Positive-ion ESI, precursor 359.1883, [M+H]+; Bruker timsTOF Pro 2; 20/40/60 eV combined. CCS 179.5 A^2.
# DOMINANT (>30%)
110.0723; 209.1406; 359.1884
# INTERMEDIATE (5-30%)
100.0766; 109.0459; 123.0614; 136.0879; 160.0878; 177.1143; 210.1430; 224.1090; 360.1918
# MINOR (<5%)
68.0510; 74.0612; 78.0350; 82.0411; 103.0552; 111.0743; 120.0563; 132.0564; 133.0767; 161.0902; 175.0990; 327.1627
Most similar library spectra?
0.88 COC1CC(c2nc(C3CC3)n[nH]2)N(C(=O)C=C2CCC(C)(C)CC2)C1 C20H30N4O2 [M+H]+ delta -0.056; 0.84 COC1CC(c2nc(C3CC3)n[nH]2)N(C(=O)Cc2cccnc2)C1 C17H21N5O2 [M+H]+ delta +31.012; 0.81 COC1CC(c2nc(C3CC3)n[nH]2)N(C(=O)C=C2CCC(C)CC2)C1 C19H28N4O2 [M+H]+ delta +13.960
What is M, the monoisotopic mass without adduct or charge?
358.1805
What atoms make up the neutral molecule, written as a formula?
C19H23FN4O2
Annotated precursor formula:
C19H24FN4O2+
Functional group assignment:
amide, methoxy, benzene ring, pyrrolidine, aryl fluoride
Which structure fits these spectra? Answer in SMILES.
COC1CC(c2nc(C3CC3)n[nH]2)N(C(=O)CCc2ccc(F)cc2)C1
